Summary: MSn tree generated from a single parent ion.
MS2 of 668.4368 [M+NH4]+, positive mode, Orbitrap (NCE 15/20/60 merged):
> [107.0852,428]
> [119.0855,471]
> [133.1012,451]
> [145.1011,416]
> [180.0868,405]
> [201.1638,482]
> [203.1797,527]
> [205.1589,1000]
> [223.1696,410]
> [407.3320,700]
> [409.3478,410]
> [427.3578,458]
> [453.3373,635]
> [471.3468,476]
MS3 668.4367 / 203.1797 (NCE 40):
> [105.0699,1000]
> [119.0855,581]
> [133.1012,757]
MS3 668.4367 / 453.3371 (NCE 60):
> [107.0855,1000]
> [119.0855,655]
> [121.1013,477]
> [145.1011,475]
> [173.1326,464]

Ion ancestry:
C36H62NO10+, minus C21H39NO10 gives C15H23+
C36H62NO10+, minus C6H17NO7 gives C30H45O3+
{"formula": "C36H58O10", "np_class": "Terpenoids / Triterpenoids / Oleanane triterpenoids", "name": "Arjunetin", "smiles": "C1=C2C3C(O)C(C)(C)CCC3(C(=O)OC3OC(CO)C(O)C(O)C3O)CCC2(C)C2(C)CCC3C(C)(C)C(O)C(O)CC3(C)C2C1"}
